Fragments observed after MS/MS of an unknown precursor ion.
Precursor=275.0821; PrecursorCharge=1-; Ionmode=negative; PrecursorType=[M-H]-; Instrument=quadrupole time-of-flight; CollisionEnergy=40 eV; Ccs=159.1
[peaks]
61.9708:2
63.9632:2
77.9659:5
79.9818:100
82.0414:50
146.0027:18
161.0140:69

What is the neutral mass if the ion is [M-H]-? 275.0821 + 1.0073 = 276.0894 Da.
Entry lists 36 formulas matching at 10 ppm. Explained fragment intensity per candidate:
C9H16N4O4S +0.5 ppm, 100%
C8H18ClFN2O5 +2.0 ppm, 78%
C8H14FN6O2P -2.2 ppm, 99%
C10H17N2O5P +6.8 ppm, 96%
C7H15F3N4O2S +9.4 ppm, 100%
Parsimony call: C9H16N4O4S (+0.5 ppm, RDBE 4) beats C7H15F3N4O2S, which covers the fragments equally but needs more heteroatom kinds.
Assigned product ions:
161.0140 C3H5N4O2S-, loss of C6H10O2
146.0027 C3H4N3O2S-, loss of C6H11NO2
82.0414 C3H4N3-, loss of C6H11NO4S
79.9818 H2NO2S-, loss of C9H13N3O2
77.9659 NO2S-, loss of C9H15N3O2
Parts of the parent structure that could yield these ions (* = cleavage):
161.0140 *NS(=O)(=O)c1cnn(C)n1
146.0027 *S(=O)(=O)c1cnn(C)n1
82.0414 *c1cnn(C)n1
79.9818 *NS(*)(=O)=O
These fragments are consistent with (2S,3S)-3-methyl-2-(2-methyl-2H-1,2,3-triazole-4-sulfonamido)pentanoic acid, C9H16N4O4S (C(C)(CC)C(NS(=O)(=O)c1cnn(C)n1)C(=O)O).
